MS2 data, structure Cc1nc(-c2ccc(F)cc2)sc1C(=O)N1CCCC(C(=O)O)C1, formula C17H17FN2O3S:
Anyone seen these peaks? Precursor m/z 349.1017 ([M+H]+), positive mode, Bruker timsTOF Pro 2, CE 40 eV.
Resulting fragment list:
70.9958/6  84.0807/5(C5H10N+)  98.9895/3  112.0747/3(C6H10NO+)  122.0409/13  128.0696/5(C6H10NO2+)  130.0879/4(C6H12NO2+)  139.0014/39  192.0280/42(C10H7FNS+)  220.0228/100(C11H7FNOS+)  222.0185/3  349.1015/58(C17H18FN2O3S+)
Collision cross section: 180.8
